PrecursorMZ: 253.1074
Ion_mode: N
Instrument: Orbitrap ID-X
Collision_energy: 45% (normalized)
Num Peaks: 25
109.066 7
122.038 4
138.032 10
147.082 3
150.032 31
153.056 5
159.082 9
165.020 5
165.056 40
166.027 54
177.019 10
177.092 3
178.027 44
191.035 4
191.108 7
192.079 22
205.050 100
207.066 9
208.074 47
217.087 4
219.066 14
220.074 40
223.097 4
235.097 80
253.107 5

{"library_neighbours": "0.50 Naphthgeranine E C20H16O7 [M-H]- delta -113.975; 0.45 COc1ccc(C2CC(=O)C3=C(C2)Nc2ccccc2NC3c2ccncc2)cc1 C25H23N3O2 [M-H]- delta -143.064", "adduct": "[M-H]-", "formula": "C13H18O5", "precursor_ion": "C13H17O5-", "fragments": "235.097 C13H15O4-, 220.074 C12H12O4-, 208.074 C11H12O4-, 205.050 C11H9O4-, 178.027 C9H6O4-, 166.027 C8H6O4-, 165.056 C9H9O3-, 150.032 C8H6O3-", "rdbe": "5", "np_class": "Polyketides; Phloroglucinols", "smiles": "CCCC(=O)c1c(OC)cc(O)c(CCO)c1O", "name": "Phomalone", "reported_from": "Leptosphaeria etheridgei"}
